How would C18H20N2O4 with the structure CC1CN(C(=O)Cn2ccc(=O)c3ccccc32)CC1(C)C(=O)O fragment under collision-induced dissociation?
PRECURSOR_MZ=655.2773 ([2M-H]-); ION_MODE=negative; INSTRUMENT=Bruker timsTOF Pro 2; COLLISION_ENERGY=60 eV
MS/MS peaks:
142.0870=45
144.0447=8
158.0613=100
283.1447=94
327.1342=45
CCS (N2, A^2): 250.3
